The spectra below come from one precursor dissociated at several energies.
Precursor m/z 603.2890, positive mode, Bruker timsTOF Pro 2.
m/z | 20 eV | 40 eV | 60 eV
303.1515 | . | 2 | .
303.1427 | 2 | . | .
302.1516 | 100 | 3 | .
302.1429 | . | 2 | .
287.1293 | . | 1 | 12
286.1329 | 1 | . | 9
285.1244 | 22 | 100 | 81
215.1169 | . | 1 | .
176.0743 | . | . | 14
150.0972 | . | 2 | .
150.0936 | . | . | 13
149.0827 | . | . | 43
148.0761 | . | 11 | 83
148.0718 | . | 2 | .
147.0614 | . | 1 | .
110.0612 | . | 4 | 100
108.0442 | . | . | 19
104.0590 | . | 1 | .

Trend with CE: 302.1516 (C16H20N3O3+) dominant early, 110.0612 (C6H8NO+) dominant late.
Adduct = [2M+H]+
Fragments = 302.1516 C16H20N3O3+; 285.1244 C16H17N2O3+; 148.0761 C9H10NO+; 110.0612 C6H8NO+; 108.0442 C6H6NO+
Formula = C16H19N3O3
Smiles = CC(C)(N)c1cc(C(=O)N2CCCc3cccc(O)c32)on1
